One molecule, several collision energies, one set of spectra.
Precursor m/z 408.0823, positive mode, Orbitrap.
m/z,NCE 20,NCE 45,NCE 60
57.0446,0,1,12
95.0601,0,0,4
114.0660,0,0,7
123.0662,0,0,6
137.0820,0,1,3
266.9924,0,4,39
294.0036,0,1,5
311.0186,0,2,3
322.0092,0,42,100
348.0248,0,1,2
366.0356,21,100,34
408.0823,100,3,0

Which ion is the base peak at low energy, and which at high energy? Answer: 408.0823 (C17H20BrFN5O+) and 322.0092 (C12H10BrFN5+), respectively.
ADDUCT	[M+H]+
FRAGMENTS	366.0356 C14H14BrFN5O+, 322.0092 C12H10BrFN5+, 266.9924 C11H9BrFN2+
FORMULA	C17H19BrFN5O
SMILES	C(C)(C)n1nc(C)nc1-c1cn(CCO)c(-c2ccc(Br)cc2F)n1
